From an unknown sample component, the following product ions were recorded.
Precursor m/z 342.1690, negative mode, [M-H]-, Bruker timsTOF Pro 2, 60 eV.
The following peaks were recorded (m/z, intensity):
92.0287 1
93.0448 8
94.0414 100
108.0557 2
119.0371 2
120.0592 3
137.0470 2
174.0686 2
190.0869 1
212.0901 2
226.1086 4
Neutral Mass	343.1757
Formula	C16H21N7O2
Rdbe	10
Smiles	Cc1nn(C)c(C)c1C1C(Nc2cncc(C(N)=O)n2)CC(=O)N1C
